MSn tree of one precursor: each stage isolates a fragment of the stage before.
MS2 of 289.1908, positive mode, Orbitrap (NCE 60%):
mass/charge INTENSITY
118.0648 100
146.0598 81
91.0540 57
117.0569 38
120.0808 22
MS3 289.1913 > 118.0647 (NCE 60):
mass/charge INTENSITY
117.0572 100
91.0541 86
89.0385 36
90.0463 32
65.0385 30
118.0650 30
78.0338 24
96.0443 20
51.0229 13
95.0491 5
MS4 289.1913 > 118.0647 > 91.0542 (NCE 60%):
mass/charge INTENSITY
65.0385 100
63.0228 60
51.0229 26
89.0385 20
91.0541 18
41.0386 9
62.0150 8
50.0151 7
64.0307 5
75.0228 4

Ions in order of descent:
C17H25N2O2+ -(C9H17NO2)-> C8H8N+ -(CHN)-> C7H7+
Adduct: [M+H]+
Formula: C17H24N2O2
Name: [1-(2-cyclopropylpyridine-3-carbonyl)-3-propylpyrrolidin-3-yl]methanol
Smiles: CCCC1(CO)CCN(C(=O)c2cccnc2C2CC2)C1
